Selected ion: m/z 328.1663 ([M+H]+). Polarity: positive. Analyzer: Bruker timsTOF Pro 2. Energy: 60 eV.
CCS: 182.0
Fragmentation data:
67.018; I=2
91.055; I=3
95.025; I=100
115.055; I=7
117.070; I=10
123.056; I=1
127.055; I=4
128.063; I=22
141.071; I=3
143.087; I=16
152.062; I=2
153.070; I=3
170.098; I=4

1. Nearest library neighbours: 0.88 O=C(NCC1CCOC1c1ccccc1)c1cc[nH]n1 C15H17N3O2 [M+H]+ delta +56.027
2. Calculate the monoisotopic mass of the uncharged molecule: 327.1583
3. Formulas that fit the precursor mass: C13H24F3N3OS (-0.6 ppm), C18H21N3O3 (+2.2 ppm), C15H28ClF2NS (-2.7 ppm), C16H23F2N3S (+2.9 ppm), C12H22N7O2P (+5.4 ppm); 36 CHNOPSFCl formulas within 10 ppm
4. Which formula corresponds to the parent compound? C18H21N3O3
5. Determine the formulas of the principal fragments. 143.087 C11H11+, 128.063 C10H8+, 117.070 C9H9+, 115.055 C9H7+, 95.025 C4H3N2O+
6. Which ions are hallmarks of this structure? 91.055 = benzyl/tropylium
7. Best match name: 2-[1-(1-ethyl-1H-pyrazole-5-carbonyl)piperidin-4-yl]benzoic acid
8. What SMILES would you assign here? C(C)n1nccc1C(=O)N1CCC(c2ccccc2C(=O)O)CC1
